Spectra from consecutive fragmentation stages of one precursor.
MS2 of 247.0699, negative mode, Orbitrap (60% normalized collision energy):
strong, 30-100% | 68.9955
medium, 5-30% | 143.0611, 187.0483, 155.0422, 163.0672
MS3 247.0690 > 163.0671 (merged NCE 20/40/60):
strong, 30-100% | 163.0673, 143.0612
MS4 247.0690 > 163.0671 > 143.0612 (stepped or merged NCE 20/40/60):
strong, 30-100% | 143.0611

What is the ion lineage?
C10H10F3N2O2- -(CH2F2O2)-> C9H8FN2- -(FH)-> C9H7N2-
How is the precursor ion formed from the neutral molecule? [M-H]-. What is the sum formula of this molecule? C10H11F3N2O2. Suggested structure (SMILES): O=C(O)Cn1nc(C(F)(F)F)c2c1CCCC2.
